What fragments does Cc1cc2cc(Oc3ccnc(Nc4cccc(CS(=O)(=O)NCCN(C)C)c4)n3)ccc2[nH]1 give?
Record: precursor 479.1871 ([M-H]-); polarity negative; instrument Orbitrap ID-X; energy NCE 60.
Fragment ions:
mz,intensity
63.962,50
64.970,100
91.981,74
158.061,43
